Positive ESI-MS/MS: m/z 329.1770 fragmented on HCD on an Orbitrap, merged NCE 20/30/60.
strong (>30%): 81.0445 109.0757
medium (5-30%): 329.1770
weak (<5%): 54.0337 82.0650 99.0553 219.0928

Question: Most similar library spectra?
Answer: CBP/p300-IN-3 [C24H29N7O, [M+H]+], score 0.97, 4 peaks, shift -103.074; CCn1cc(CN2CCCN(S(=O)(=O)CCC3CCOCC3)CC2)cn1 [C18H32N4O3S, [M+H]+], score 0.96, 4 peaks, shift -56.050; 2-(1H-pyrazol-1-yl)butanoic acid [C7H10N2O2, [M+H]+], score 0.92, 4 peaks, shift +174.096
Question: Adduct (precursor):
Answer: [M+H]+
Question: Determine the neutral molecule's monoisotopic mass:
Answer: 328.1699
Question: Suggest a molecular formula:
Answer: C18H21FN4O
Question: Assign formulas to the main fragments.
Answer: 109.0757 C6H9N2+; 81.0445 C4H5N2+
Question: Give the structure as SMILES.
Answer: C1(c2noc3cc(F)ccc23)CCN(Cc2ccnn2CC)CC1
